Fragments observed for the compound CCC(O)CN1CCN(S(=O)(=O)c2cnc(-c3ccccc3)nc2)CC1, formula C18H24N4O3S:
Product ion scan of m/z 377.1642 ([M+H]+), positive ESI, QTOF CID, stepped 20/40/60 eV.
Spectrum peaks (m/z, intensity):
strong (>30%): 223.054 377.165 [C18H25N4O3S+]
medium (5-30%): 97.077 [C5H9N2+] 98.098 [C6H12N+] 99.093 [C5H11N2+] 155.119 [C8H15N2O+] 317.107 [C15H17N4O2S+] 359.154 [C18H23N4O2S+]
